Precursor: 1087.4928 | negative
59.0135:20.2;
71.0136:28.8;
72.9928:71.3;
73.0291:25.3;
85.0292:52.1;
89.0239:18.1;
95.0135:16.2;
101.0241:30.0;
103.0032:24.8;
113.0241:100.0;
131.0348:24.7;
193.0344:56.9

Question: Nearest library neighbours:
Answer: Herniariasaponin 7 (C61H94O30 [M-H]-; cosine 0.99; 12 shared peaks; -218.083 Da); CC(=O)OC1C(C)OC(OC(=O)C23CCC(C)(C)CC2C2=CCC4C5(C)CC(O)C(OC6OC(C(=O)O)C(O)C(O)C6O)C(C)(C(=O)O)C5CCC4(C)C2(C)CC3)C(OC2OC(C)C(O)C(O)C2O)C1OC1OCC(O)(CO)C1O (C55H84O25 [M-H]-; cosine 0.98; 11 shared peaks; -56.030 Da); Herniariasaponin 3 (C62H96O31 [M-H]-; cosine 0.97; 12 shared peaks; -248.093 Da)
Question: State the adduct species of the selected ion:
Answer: [M-H]-
Question: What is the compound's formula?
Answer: C52H80O24
Question: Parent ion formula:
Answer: C52H79O24-
Question: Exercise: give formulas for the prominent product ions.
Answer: 193.0344 C6H9O7-, 113.0241 C5H5O3-, 101.0241 C4H5O3-, 85.0292 C4H5O2-, 72.9928 C2HO3-
Question: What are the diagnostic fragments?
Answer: 113.0241 = hexuronic-acid or hexose ring fragment; 59.0135 = acetate or sugar cross-ring ion
Question: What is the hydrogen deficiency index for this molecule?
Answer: 13
Question: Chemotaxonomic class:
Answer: Lipids and lipid-like molecules > Prenol lipids > Terpene glycosides
Question: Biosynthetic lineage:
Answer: Terpenoids; Triterpenoids
Question: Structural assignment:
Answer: C1(OC2OC(C)C(OC3OCC(O)C(O)C3O)C(O)C2O)C(OC(=O)C23CCC(C)(C)CC2C2=CCC4C5(C)CC(O)C(OC6OC(C(=O)O)C(O)C(O)C6O)C(C)(C(=O)O)C5CCC4(C)C2(C)CC3)OCC(O)C1O
Question: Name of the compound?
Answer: 3-GluA-28-Xyl(1-4)Rha(1-2)Ara Medicagenic acid (NMR)
Question: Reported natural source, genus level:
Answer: Medicago
Question: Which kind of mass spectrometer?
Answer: Orbitrap ID-X
Question: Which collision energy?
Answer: stepped or merged NCE 20/45/60
